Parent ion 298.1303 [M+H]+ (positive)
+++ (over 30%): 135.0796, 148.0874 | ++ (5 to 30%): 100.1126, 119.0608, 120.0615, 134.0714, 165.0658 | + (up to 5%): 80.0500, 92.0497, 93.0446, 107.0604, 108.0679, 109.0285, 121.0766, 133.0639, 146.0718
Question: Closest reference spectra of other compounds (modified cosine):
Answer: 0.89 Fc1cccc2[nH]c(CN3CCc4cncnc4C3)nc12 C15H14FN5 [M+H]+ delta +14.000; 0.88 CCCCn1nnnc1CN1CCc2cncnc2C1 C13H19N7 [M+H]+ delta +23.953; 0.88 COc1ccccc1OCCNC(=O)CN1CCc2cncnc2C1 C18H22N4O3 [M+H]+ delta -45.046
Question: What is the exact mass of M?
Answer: 297.1226
Question: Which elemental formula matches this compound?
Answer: C15H15N5O2
Question: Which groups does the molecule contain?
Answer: tertiary amine; furan; pyrimidine
Question: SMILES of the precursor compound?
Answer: C1Cc2cncnc2CN1Cc1nnc(-c2occc2C)o1
Question: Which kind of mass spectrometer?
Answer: Bruker timsTOF Pro 2
Question: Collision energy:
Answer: stepped 20/40/60 eV
Question: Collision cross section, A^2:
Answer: 171.2
